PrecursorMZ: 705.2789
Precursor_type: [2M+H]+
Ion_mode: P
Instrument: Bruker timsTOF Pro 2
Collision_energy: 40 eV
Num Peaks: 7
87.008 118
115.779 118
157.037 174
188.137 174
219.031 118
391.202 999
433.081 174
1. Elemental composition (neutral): C16H21FN4O2S
2. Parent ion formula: C32H43F2N8O4S2+
3. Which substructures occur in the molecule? secondary amine, sulfonamide, benzene ring, pyrrolidine, pyrazole, aryl fluoride
4. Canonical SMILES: CNCC1CCCN1S(=O)(=O)c1ccc(-n2cc(C)cn2)c(F)c1
